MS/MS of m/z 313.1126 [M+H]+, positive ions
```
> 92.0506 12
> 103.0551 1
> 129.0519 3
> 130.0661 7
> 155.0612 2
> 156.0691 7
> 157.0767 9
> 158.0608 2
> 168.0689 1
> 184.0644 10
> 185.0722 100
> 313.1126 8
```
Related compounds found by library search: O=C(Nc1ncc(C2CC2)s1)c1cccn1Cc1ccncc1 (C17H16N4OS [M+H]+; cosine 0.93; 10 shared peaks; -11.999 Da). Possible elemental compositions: C7H16F4N4O5 (-1.2 ppm), C16H16N4OS (+2.7 ppm), C12H21FO6S (+3.3 ppm), C8H20N6O3S2 (+4.8 ppm), C9H17FN4O7 (-9.0 ppm); 50 CHNOPSFCl formulas within 10 ppm. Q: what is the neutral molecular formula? C16H16N4OS. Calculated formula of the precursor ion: C16H17N4OS+. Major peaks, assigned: 185.0722 C11H9N2O+; 184.0644 C11H8N2O+; 157.0767 C10H9N2+; 156.0691 C10H8N2+; 92.0506 C6H6N+. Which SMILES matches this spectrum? CCN(C(=O)c1cccn1Cc1ccncc1)c1nccs1. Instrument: Bruker timsTOF Pro 2. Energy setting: 20/40/60 eV combined. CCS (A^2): 171.6.
